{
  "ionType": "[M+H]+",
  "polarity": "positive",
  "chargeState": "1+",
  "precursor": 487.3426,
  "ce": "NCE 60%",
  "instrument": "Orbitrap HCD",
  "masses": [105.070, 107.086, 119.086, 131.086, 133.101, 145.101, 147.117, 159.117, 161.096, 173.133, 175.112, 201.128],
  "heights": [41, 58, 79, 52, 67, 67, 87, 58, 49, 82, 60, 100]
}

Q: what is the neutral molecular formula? C30H46O5
Structural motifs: ketone, alcohol, steroid-type tetracycle
What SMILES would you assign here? CC(CC(O)C(O)C(C)(C)O)C1=C2C=CC3C4(C)CCC(=O)C(C)(C)C4CCC3(C)C2(C)CC1=O
Q: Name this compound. 11-Anhydro-16-oxoalisol A
